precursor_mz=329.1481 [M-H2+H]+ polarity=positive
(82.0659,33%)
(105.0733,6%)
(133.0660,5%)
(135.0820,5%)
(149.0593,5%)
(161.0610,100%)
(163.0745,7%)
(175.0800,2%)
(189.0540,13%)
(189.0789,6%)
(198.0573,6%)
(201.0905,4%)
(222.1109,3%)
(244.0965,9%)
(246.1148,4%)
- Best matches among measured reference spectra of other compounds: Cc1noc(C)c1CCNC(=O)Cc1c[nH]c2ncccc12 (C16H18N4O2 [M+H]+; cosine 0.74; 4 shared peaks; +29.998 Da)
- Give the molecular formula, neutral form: C18H22N2O4
- Unsaturation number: 9
- Report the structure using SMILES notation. COc1ccc2c(CC(=O)N3CCOC4(CCNC4)C3)coc2c1
- Instrument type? Bruker timsTOF Pro 2
- Collision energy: 40 eV
- Collision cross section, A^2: 170.8
